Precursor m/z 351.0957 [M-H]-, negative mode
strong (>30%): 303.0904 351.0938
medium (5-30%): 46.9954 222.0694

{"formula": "C15H20N4O2S2", "smiles": "CSCCC(C(=O)Nc1nnc(C2CCCO2)s1)n1cccc1", "instrument": "Orbitrap ID-X", "collision_energy": "NCE 20"}
